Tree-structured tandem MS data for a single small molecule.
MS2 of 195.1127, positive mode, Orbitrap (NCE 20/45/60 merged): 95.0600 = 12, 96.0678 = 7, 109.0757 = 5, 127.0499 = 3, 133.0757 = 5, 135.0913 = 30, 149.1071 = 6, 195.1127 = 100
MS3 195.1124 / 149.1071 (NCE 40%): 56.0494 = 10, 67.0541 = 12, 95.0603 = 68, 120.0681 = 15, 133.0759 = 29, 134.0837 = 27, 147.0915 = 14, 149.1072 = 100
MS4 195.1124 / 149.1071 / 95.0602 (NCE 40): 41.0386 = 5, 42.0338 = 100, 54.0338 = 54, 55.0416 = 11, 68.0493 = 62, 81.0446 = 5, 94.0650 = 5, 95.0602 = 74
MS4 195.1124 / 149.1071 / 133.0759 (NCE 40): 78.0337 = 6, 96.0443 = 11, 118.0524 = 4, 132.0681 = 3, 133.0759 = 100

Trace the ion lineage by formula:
C10H15N2O2+, minus CH2O2 gives C9H13N2+, minus C4H6 gives C5H7N2+
C10H15N2O2+, minus CH2O2 gives C9H13N2+, minus CH4 gives C8H9N2+
adduct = [M+H]+
formula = C10H14N2O2
smiles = Cc1cn2c(n1)C(C)CC(C(=O)O)C2
